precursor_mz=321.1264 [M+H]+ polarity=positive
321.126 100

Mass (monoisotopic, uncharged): 320.1195. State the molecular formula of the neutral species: C16H20N2O3S. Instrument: Orbitrap ID-X. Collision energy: 15% (normalized).
